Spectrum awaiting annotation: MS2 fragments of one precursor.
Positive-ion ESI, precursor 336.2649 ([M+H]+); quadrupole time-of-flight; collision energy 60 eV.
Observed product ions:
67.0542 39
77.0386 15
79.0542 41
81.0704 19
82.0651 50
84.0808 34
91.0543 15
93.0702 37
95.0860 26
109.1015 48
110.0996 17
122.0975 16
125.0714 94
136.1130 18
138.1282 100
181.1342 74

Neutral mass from [M+H]+: 336.2649 - 1.0073 = 335.2576 Da.
Considering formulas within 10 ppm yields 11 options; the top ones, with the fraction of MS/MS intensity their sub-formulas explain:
C12H33N9S -1.0 ppm, 49%
C19H33N3O2 +1.0 ppm, 97%
C12H30FN9O +5.6 ppm, 52%
C15H29N9 +9.0 ppm, 83%
Preferred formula C19H33N3O2 -- +1.0 ppm, RDBE 5, strongest fragment support.
Proposed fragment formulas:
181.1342 C10H17N2O+, loss of C9H17NO
138.1282 C9H16N+, loss of C10H18N2O2
125.0714 C6H9N2O+, loss of C13H25NO
109.1015 C8H13+, loss of C11H21N3O2
82.0651 C5H8N+, loss of C14H26N2O2
79.0542 C6H7+, loss of C13H27N3O2
67.0542 C5H7+, loss of C14H27N3O2
Answer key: 4a-hydroxy-N-[1-(2-methylprop-2-en-1-yl)piperidin-4-yl]-decahydroisoquinoline-2-carboxamide (C19H33N3O2); SMILES C=C(C)CN1CCC(NC(=O)N2CCC3(O)CCCCC3C2)CC1
